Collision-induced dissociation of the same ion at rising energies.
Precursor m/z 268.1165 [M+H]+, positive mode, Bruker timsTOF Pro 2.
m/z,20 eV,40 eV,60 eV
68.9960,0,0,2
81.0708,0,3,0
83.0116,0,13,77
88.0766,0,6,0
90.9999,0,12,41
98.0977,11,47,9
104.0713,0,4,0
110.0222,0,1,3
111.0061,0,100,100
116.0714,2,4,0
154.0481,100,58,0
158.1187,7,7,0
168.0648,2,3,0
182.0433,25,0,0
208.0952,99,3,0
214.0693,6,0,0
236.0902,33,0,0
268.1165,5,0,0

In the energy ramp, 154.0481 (C5H7F3NO+) starts as the base peak and 111.0061 (C3H2F3O+) ends as it.
fragments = 236.0902 C10H13F3NO2+, 208.0952 C9H13F3NO+, 182.0433 C6H7F3NO2+, 154.0481 C5H7F3NO+, 111.0061 C3H2F3O+, 98.0977 C6H12N+, 90.9999 C3HF2O+, 83.0116 C4H3O2+
formula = C11H16F3NO3
smiles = C1CC(N(C(=O)CC(F)(F)F)C(C)C(=O)OC)C1
name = methyl 2-(N-cyclobutyl-3,3,3-trifluoropropanamido)propanoate
